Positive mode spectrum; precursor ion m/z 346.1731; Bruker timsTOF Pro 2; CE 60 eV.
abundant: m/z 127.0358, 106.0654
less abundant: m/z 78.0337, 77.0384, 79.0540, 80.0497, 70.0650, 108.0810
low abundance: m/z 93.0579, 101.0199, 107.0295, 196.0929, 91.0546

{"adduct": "[M+H]+", "precursor_ion": "C19H22F2N3O+", "diagnostic_ions": "77.0384 = phenyl", "formula": "C19H21F2N3O", "rdbe": "10", "groups": "lactam; secondary amine; benzene ring; pyridine; aryl fluoride", "name": "1-[(2,4-difluorophenyl)methyl]-3-{[1-(pyridin-3-yl)ethyl]amino}piperidin-2-one", "smiles": "CC(NC1CCCN(Cc2ccc(F)cc2F)C1=O)c1cccnc1"}
